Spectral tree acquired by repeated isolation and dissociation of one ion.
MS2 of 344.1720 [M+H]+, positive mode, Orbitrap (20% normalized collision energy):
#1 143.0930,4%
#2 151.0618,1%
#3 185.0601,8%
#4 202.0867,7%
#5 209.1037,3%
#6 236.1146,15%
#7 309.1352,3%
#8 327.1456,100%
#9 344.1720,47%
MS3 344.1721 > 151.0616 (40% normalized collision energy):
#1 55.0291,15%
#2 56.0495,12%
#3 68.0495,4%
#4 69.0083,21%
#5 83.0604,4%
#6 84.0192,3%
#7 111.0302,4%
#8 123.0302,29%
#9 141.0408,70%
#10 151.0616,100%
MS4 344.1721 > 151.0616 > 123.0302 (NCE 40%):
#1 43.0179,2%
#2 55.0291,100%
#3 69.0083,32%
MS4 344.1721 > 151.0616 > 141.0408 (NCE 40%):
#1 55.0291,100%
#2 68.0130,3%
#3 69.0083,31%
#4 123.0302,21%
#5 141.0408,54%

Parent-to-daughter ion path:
C17H22N5O3+ -(C11H15NO2)-> C6H7N4O+ -(C2H4)-> C4H3N4O+
Which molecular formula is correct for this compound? C17H21N5O3. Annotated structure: COc1ccc(C2C(C(N)=O)=C(C)Nc3nc(CCCO)nn32)cc1.
